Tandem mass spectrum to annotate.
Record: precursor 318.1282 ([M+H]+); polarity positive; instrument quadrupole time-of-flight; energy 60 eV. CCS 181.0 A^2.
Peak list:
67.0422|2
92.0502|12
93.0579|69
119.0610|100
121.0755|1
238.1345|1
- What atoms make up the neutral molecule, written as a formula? C16H19N3O2S
- Which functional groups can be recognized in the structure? aniline nitrogen, sulfonamide, pyridine
- What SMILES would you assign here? CC(C)(C)c1ccc(S(=O)(=O)N2CCc3cnccc32)cn1
